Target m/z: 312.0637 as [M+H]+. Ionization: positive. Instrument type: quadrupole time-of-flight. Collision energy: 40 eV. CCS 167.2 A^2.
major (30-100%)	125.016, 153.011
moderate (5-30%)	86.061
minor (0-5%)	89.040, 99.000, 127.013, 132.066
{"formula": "C14H14ClNO5", "smiles": "O=C(O)C1COCCN1C(=O)C1Cc2cc(Cl)ccc2O1"}
